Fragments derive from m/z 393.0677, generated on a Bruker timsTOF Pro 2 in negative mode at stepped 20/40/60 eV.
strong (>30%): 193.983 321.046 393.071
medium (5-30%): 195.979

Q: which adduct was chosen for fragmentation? [M-H]-. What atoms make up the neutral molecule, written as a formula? C18H19ClN2O4S. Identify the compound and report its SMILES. O=C(O)CCN(C(=O)c1cnc(-c2ccccc2Cl)s1)C1CCOCC1.
